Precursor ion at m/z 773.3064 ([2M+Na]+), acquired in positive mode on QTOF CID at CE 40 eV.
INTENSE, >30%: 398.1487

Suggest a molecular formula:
C22H21N3O3
